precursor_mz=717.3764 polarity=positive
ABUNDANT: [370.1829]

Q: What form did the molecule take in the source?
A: [2M+Na]+
Q: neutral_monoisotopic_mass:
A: 347.1933
Q: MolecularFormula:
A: C15H24F3N5O
Q: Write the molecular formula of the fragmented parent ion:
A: C30H48F6N10NaO2+
Q: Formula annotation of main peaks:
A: 370.1829 C15H24F3N5NaO+
Q: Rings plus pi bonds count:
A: 5
Q: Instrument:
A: Bruker timsTOF Pro 2
Q: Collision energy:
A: 20/40/60 eV combined
Q: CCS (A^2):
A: 262.3
